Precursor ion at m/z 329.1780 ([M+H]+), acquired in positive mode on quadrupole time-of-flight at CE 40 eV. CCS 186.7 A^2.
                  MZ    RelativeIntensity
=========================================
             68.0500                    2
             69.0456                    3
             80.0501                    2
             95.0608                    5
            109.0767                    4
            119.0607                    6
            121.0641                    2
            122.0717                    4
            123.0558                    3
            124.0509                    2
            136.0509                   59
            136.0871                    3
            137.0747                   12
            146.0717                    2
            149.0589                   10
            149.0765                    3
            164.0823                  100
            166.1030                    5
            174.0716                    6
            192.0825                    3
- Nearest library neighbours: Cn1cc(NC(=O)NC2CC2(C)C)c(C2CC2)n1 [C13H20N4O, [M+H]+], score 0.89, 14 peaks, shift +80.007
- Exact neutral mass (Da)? 328.1699
- Which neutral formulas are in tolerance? C18H21FN4O (+2.4 ppm), C17H26ClFN2O (-3.2 ppm), C13H21F5N4 (+6.4 ppm), C13H30ClN2O3P (+7.5 ppm); 40 CHNOPSFCl formulas within 10 ppm
- Molecular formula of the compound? C18H21FN4O
- Functional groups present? urea; benzene ring; pyrazole; aryl fluoride
- Structure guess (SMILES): Cc1cc(F)cc2c1CN(C(=O)Nc1cn(C)nc1C1CC1)CC2
